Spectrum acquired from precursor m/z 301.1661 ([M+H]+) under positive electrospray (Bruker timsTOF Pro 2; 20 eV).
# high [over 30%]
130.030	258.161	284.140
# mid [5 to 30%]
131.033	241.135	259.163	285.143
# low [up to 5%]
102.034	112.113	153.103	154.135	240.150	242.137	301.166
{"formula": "C16H20N4O2", "smiles": "CC1CCCN(C(=O)c2ccc(-c3ncon3)cc2)C1CN"}
